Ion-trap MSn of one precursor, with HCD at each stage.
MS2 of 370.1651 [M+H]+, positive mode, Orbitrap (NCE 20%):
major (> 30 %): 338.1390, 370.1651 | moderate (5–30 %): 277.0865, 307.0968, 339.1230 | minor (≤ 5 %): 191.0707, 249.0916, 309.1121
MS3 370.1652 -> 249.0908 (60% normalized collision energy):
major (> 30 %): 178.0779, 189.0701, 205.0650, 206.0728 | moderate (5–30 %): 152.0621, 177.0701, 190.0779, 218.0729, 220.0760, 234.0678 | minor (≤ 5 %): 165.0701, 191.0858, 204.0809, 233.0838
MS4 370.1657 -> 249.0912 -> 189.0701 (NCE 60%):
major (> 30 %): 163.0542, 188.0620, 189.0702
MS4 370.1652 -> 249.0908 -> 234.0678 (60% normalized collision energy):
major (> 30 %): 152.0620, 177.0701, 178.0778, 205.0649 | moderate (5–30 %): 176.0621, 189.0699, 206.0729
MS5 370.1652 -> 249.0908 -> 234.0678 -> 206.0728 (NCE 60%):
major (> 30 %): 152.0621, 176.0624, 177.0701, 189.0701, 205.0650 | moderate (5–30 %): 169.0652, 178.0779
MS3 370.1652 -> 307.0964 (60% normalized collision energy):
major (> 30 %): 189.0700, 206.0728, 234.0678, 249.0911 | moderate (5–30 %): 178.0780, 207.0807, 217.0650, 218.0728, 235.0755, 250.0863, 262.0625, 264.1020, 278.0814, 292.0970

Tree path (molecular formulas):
C21H24NO5+ -(C4H11NO3)-> C17H13O2+ -(C2H4O2)-> C15H9+
C21H24NO5+ -(C4H11NO3)-> C17H13O2+ -(CH3)-> C16H10O2+ -(CO)-> C15H10O+
C21H24NO5+ -(C2H9NO)-> C19H15O4+
Q: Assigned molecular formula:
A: C21H23NO5
Q: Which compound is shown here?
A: Fumaritridine
Q: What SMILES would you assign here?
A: O1COc2ccc3c(c21)C1N(C)CCc2cc(OC)c(O)cc2C1(OC)C3
